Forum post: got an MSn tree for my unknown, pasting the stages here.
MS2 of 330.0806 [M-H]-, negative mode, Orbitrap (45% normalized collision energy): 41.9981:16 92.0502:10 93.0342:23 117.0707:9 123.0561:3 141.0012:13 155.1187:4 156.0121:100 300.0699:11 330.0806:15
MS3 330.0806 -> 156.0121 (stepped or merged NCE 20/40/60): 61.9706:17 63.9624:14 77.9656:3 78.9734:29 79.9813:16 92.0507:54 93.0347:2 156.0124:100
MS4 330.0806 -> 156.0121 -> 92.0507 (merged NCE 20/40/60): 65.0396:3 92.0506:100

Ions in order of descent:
C17H16NO4S- -(C11H10O2)-> C6H6NO2S-
1. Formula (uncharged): C17H17NO4S
2. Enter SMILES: O=C(CC1OCCc2ccccc21)NS(=O)(=O)c1ccccc1
